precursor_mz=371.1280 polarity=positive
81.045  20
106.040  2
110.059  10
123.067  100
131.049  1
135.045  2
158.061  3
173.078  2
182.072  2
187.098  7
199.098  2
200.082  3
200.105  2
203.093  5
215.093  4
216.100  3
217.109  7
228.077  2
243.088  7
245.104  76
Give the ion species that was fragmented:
[M+H]+
Which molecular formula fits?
C19H19ClN4O2
Elucidated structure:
COc1cc(Cc2cnc(N)nc2N)ccc1OCc1ccc(Cl)cc1
MS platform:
Bruker timsTOF Pro 2
CE:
60 eV
CCS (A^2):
180.3
